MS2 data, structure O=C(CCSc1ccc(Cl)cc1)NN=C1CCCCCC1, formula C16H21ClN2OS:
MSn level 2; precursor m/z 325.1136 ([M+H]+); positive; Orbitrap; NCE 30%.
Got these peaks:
69.0697 7
93.0697 10
110.0963 38
127.1228 100
171.0028 15
181.1334 14
198.9976 6
325.1131 15
